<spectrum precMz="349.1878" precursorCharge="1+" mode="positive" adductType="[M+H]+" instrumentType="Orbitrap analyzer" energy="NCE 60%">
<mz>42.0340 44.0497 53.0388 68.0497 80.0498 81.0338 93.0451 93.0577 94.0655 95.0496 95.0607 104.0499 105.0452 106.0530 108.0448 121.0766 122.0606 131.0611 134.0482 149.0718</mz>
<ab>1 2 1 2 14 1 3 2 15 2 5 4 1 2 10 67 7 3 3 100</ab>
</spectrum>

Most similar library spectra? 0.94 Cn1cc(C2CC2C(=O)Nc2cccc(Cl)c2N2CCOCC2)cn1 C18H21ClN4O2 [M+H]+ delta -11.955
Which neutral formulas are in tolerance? C17H24N4O4 (+2.2 ppm), C15H29FN4S2 (-3.6 ppm), C14H28ClF3N2O2 (+4.0 ppm), C12H25ClN8O2 (+4.7 ppm); 19 CHNOPSFCl formulas within 5 ppm
Q: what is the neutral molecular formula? C17H24N4O4
Connectivity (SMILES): CN(CC(=O)N1CCCC(C(=O)O)C1)C(=O)C1CC1c1cnn(C)c1
